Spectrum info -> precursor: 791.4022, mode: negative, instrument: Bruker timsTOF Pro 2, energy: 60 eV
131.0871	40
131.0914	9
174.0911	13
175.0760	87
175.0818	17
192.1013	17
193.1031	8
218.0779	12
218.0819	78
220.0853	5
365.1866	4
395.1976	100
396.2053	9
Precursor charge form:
[2M-H]-
Which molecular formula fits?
C23H28N2O4
Assign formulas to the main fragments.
395.1976 C23H27N2O4-, 218.0819 C12H12NO3-, 175.0760 C11H11O2-
In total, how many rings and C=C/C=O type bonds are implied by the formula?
11
Suggested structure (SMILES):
O=C(O)CCC(Cc1ccccc1)NC(=O)N1CCC(CO)(c2ccccc2)C1
